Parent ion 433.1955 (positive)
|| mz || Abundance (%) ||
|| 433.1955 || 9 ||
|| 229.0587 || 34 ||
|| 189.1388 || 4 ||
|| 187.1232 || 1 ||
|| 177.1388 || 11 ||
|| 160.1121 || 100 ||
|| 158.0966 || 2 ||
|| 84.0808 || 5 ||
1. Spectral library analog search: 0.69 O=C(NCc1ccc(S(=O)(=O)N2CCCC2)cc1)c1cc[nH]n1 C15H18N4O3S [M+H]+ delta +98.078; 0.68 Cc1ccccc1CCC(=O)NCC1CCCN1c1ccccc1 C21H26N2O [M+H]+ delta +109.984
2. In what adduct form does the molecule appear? [M+H]+
3. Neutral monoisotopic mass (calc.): 432.1885
4. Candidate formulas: C21H23F3N6O (-0.7 ppm), C20H30F2N2O4S (-2.8 ppm), C18H24N8O5 (+2.9 ppm); 80 CHNOPSFCl formulas within 5 ppm
5. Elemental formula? C21H23F3N6O
6. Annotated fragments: 177.1388 C11H17N2+, 160.1121 C11H14N+, 84.0808 C5H10N+
7. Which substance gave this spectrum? Vofopitant
8. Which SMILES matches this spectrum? COc1ccc(-n2nnnc2C(F)(F)F)cc1CNC1CCCNC1c1ccccc1
9. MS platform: Orbitrap ID-X
10. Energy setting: NCE 15%
